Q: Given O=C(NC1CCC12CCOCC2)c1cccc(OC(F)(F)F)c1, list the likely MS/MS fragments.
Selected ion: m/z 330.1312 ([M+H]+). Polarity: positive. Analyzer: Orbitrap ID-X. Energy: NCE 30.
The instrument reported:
# STRONG, over 30%
79.0541 [C6H7+]; 81.0697 [C6H9+]
# MEDIUM, 5 to 30%
43.0178 [C2H3O+]; 55.0542 [C4H7+]; 95.0854 [C7H11+]; 107.0854 [C8H11+]; 125.0960 [C8H13O+]; 189.0158 [C8H4F3O2+]; 206.0424 [C8H7F3NO2+]; 330.1313 [C16H19F3NO3+]
# WEAK, up to 5%
83.0490 [C5H7O+]
